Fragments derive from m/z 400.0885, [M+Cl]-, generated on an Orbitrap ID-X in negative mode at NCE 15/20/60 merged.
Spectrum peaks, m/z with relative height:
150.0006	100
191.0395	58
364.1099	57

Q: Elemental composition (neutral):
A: C20H19N3O2S
Q: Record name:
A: N-[4-({[5-(2-METHYLPHENYL)-1,3,4-OXADIAZOL-2-YL]METHYL}SULFANYL)PHENYL]CYCLOPROPANECARBOXAMIDE
Q: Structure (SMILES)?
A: C1CC1C(=O)Nc1ccc(SCc2nnc(-c3ccccc3C)o2)cc1
